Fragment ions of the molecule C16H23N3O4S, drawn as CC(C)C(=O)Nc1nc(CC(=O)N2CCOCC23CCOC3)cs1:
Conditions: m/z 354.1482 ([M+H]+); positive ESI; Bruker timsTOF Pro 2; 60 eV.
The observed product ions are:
70.9966	4
83.0501	20
86.0064	6
86.0606	7
113.0178	100
116.0716	12
126.0919	4
140.0283	4
141.0123	16
144.1029	11
156.0479	4
183.0593	5
Ion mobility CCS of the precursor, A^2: 186.4
